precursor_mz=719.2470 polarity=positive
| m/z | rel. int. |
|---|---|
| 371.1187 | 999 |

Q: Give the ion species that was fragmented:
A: [2M+Na]+
Q: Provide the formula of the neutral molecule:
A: C18H18F2N2O3
Q: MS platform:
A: Bruker timsTOF Pro 2
Q: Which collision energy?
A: 20 eV
Q: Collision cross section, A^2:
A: 243.6
